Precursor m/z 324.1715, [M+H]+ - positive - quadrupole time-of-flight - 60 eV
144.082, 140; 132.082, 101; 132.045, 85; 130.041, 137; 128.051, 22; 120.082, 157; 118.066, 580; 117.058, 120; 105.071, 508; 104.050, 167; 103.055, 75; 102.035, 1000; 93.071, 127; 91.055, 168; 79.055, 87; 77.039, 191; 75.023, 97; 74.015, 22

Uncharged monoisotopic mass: 323.1634. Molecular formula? C19H21N3O2. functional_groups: amide; tertiary amine; nitrile; benzene ring. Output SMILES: CN(C)Cc1ccccc1CNC(=O)COc1ccc(C#N)cc1. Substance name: 2-(4-cyanophenoxy)-N-({2-[(dimethylamino)methyl]phenyl}methyl)acetamide.
